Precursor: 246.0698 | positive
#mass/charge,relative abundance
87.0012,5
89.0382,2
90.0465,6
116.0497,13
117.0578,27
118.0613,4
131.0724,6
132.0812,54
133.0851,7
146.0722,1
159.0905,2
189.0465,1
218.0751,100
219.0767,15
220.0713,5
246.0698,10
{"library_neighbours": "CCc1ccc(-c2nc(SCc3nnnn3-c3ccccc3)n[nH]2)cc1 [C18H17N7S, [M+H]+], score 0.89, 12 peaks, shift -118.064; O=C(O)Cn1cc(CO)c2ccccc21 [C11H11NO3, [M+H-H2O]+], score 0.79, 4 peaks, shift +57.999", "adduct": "[M+H-NH3]+", "formula": "C12H14N4OS", "precursor_ion": "C12H12N3OS+", "fragments": "218.0751 C11H12N3S+, 90.0465 C7H6+", "rdbe": "8", "groups": "amide; thioether; benzene ring", "smiles": "CCc1ccc(-c2nnc(SCC(N)=O)[nH]2)cc1", "instrument": "Bruker timsTOF Pro 2", "collision_energy": "stepped 20/40/60 eV", "ccs": "153.4"}
